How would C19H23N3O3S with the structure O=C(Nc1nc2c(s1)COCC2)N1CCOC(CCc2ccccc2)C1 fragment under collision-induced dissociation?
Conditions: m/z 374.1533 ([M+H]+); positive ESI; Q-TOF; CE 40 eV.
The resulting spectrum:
peaks:
  91.055: 11
  116.062: 2
  129.070: 3
  131.086: 75
  153.012: 28
  183.023: 100
  185.020: 6
  192.139: 16
CCS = 186.3
